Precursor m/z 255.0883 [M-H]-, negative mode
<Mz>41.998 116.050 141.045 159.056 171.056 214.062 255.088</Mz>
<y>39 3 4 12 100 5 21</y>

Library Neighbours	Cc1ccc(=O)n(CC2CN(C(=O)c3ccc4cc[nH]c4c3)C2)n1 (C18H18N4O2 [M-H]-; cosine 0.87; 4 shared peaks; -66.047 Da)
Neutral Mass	256.0960
Candidate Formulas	C13H20OS2 (+0.1 ppm), C8H13ClN8 (+1.6 ppm), C13H12N4O2 (-1.8 ppm), C10H18F2O3S (+4.3 ppm), C10H21FO2S2 (-4.4 ppm); 9 CHNOPSFCl formulas within 5 ppm
Formula	C13H12N4O2
Diagnostic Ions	41.998 = cyanate
Groups	amide; benzene ring; indole
Smiles	Cc1noc(CNC(=O)c2cc3ccccc3[nH]2)n1
Instrument	Orbitrap ID-X
Collision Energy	NCE 20
